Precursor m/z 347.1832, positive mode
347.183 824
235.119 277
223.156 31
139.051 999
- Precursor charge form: [M+H]+
- Neutral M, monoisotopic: 346.1753
- Candidate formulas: C15H30Cl2F2N2 (+1.5 ppm), C16H22N6O3 (+1.7 ppm), C21H24F2O2 (+4.3 ppm), C9H27FN8OS2 (+7.5 ppm); 49 CHNOPSFCl formulas within 10 ppm
- Identify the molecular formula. C16H22N6O3
- Elemental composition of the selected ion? C16H23N6O3+
- Key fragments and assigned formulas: 235.119 C11H15N4O2+, 139.051 C6H7N2O2+
- Which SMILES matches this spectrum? c1(OC)c(C(=O)N2CCC(c3cc(O)nc(N(C)C)n3)C2)cnn1C
- Compound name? 2-(dimethylamino)-6-[1-(5-methoxy-1-methyl-1H-pyrazole-4-carbonyl)pyrrolidin-3-yl]pyrimidin-4-ol
- Instrument: Bruker timsTOF Pro 2
- CE: 20 eV
- CCS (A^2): 179.9
